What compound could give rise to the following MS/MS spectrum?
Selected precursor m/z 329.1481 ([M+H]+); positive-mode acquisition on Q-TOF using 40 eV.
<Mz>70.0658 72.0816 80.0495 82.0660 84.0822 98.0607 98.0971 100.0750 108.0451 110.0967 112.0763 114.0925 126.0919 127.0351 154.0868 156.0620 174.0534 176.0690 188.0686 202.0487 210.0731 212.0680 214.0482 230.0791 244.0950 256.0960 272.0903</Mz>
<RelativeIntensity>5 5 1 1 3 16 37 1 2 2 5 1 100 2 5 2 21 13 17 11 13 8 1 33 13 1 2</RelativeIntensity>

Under [M+H]+, neutral M equals 329.1481 - 1.0073 = 328.1408 Da.
Accurate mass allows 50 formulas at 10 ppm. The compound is C16H19F3N2O2 (+2.9 ppm, 7 rings plus double bonds).
Fragment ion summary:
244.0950 C12H13F3NO+, loss of C4H7NO
230.0791 C11H11F3NO+, loss of C5H9NO
188.0686 C9H9F3N+, loss of C7H11NO2
174.0534 C8H7F3N+, loss of C8H13NO2
126.0919 C7H12NO+, loss of C9H8F3NO
98.0971 C6H12N+, loss of C10H8F3NO2
98.0607 C5H8NO+, loss of C11H12F3NO
Structural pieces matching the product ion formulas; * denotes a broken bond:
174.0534 *Nc1ccc(C)c(C(F)(F)F)c1
126.0919 *C1CCC(=O)N(CC)C1
The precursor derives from 1-ethyl-N-[4-methyl-3-(trifluoromethyl)phenyl]-6-oxopiperidine-3-carboxamide (C16H19F3N2O2), SMILES CCN1CC(C(=O)Nc2ccc(C)c(C(F)(F)F)c2)CCC1=O.
Why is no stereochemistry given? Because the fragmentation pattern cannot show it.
